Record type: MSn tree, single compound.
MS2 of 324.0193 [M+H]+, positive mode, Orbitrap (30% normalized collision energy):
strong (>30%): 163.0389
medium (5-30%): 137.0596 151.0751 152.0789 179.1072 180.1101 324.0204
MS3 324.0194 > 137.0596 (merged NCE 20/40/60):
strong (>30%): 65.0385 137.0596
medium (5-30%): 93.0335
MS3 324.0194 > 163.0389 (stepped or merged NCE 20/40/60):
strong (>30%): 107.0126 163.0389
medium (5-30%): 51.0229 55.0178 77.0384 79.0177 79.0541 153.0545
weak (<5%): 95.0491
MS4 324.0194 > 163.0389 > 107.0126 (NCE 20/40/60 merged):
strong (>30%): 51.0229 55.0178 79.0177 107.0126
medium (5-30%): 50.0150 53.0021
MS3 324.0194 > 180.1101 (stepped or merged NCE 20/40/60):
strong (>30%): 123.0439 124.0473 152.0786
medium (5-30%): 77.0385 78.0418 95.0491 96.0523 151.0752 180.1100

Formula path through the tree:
C15H12Cl2NO3+ -(C7H3Cl2NO)-> C8H9O2+
C15H12Cl2NO3+ -(C6H5Cl2N)-> C9H7O3+ -(C3H4O)-> C6H3O2+
Which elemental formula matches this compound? C15H11Cl2NO3
Proper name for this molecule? N-(3,5-dichlorophenyl)-2,3-dihydro-1,4-benzodioxine-6-carboxamide
Propose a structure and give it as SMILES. O=C(Nc1cc(Cl)cc(Cl)c1)c1ccc2c(c1)OCCO2
